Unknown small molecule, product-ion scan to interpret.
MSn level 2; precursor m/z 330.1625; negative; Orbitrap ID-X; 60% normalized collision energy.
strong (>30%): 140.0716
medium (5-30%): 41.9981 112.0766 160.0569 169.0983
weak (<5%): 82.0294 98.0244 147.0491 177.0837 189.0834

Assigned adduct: [M-H]-. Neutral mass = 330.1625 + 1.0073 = 331.1698 Da.
Mass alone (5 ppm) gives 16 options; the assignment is C18H22FN3O2, error +0.5 ppm, RDBE 9.
Consistent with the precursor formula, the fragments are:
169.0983 C8H13N2O2-, loss of C10H8FN
160.0569 C10H7FN-, loss of C8H14N2O2
140.0716 C7H10NO2-, loss of C11H11FN2
112.0766 C6H10NO-, loss of C12H11FN2O
98.0244 C4H4NO2-, loss of C14H17FN2
41.9981 CNO-, loss of C17H21FN2O; cyanate
Which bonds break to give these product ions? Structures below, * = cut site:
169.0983 *N1CC(C(=O)NC(C)C)CC1=O
160.0569 *CCc1c[nH]c2ccc(F)cc12
Spectrum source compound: CC(C)NC(=O)C1CC(=O)N(CCc2c[nH]c3ccc(F)cc23)C1, C18H22FN3O2.
